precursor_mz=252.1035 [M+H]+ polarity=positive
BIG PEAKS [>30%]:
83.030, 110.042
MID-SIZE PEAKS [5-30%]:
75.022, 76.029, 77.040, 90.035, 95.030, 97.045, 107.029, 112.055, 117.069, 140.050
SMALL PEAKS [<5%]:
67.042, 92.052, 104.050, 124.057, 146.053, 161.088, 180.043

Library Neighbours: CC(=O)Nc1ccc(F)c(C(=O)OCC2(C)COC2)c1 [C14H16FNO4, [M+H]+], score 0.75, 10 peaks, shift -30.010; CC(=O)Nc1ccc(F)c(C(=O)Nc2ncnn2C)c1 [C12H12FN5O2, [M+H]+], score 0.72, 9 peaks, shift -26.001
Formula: C13H14FNO3
Fragments: 112.055 C6H7FN+, 107.029 C7H4F+, 97.045 C6H6F+, 95.030 C6H4F+, 75.022 C6H3+
Rdbe: 7
Smiles: CC(=O)Nc1ccc(F)c(C(=O)OCC2CC2)c1
Instrument: Bruker timsTOF Pro 2
Collision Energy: 60 eV
Ccs: 154.8
